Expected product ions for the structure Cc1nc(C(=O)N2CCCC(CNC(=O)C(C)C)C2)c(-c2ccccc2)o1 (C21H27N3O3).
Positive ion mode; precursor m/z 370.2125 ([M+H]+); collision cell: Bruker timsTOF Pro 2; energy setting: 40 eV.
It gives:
96.082 (2) (C6H10N+) / 98.097 (6) (C6H12N+) / 103.055 (3) / 105.034 (8) (C7H5O+) / 130.066 (16) (C9H8N+) / 141.103 (5) (C7H13N2O+) / 158.060 (18) (C10H8NO+) / 186.055 (100) (C11H8NO2+) / 188.071 (3) (C11H10NO2+) / 282.161 (2) (C17H20N3O+) / 283.148 (3) (C17H19N2O2+) / 300.171 (9) (C17H22N3O2+)
Collision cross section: 190.1
